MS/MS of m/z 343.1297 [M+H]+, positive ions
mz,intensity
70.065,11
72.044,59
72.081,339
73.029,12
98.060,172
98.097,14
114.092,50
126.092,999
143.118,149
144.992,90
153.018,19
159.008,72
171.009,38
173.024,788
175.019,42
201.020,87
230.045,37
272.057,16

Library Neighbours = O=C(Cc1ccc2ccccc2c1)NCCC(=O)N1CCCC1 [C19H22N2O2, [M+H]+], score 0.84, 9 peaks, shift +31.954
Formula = C16H20F2N2O2S
Smiles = O=C(CCSc1cc(F)ccc1F)NCCC(=O)N1CCCC1
Instrument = Bruker timsTOF Pro 2
Collision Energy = 40 eV
Ccs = 178.1
